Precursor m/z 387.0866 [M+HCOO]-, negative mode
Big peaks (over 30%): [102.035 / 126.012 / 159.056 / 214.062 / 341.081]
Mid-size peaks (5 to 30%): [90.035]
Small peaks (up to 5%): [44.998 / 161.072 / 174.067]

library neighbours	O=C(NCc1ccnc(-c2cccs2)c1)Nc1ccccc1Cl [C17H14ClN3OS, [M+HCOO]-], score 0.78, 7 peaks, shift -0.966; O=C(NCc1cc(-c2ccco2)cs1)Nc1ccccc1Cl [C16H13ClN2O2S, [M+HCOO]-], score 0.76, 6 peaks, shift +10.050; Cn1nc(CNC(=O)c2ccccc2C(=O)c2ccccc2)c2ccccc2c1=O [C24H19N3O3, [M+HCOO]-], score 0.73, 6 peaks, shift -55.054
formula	C17H15ClN4O2
fragments	341.081 C17H14ClN4O2-, 214.062 C11H8N3O2-, 159.056 C9H7N2O-, 126.012 C6H5ClN-, 102.035 C7H4N-
neutral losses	CH2O2 (formic acid from the adduct) to 341.081
groups	urea; benzene ring; aryl chloride
smiles	Cn1nc(CNC(=O)Nc2ccccc2Cl)c2ccccc2c1=O
instrument	Orbitrap ID-X, MSn scans merged into one pseudo-MS2
collision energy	stepped or merged NCE 15/20/40/60
